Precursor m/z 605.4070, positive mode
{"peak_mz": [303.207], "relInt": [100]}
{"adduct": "[2M+H]+", "formula": "C18H26N2O2", "precursor_ion": "C36H53N4O4+", "fragments": "303.207 C18H27N2O2+", "instrument": "Bruker timsTOF Pro 2", "collision_energy": "20 eV", "ccs": "248.3"}
